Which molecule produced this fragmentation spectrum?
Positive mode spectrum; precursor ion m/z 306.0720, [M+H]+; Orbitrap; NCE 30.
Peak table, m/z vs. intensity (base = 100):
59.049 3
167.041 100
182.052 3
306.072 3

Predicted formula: C11H13F2N3O3S. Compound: N-[(4,5-difluoro-1H-1,3-benzodiazol-2-yl)methyl]-2-methoxyethane-1-sulfonamide. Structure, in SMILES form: COCCS(=O)(=O)NCc1nc2c(F)c(F)ccc2[nH]1.
